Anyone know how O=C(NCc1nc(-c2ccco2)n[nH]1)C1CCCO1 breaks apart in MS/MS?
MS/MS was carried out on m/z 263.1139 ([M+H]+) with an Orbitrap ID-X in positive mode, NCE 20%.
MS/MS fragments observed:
ions = [(263.1136,43),(245.1029,4),(175.0614,7),(166.0610,7),(165.0769,100),(148.0504,6),(71.0490,34)]
